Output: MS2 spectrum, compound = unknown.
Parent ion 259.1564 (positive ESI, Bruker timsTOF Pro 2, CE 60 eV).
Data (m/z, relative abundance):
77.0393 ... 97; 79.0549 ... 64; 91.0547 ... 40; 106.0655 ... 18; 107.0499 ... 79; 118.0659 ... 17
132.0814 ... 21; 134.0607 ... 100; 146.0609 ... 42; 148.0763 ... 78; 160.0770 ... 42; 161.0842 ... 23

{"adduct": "[M+H]+", "precursor_ion": "C14H19N4O+", "fragments": "134.0607 C8H8NO+; 107.0499 C7H7O+; 77.0393 C6H5+", "formula": "C14H18N4O", "groups": "aniline nitrogen, benzene ring", "smiles": "Cc1ccc2c(c1)OC(C)CN2Cc1cnnn1C"}
